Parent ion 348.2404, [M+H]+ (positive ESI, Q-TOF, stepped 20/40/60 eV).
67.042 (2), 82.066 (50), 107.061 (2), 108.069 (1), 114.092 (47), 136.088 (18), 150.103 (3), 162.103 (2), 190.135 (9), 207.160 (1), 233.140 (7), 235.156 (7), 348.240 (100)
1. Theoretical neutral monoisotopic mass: 347.2321
2. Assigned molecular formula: C18H29N5O2
3. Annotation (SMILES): COC1CC(C(=O)NC2CCN(c3cc(C)nc(C)n3)CC2)N(C)C1
